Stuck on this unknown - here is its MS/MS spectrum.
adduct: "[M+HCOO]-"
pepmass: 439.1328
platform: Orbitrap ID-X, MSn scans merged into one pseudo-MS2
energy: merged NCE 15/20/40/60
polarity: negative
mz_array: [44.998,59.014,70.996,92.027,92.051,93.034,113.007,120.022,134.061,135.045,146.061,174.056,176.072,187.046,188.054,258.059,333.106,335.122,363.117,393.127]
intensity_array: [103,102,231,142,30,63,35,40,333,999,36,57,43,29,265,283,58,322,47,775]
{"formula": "C22H22N2O3S", "smiles": "CC(=O)c1ccc(OCC(=O)NCc2sc(-c3ccccc3C)nc2C)cc1"}
